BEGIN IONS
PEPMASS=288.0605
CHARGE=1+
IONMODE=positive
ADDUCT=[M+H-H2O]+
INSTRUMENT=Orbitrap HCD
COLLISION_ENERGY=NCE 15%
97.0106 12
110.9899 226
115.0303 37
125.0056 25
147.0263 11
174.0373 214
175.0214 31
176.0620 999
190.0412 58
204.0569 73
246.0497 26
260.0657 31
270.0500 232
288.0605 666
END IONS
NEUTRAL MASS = 305.0634
PRECURSOR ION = C14H11FN3OS+
FRAGMENTS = 270.0500 C14H9FN3S+; 176.0620 C9H7FN3+; 174.0373 C10H8NS+
NEUTRAL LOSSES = H2O (water) to 270.0500
FORMULA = C14H12FN3O2S
RDBE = 10
GROUPS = alcohol; furan; thiophene; pyrimidine; aryl fluoride
SMILES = OC(CNc1ncc(F)cn1)c1ccc(-c2cccs2)o1
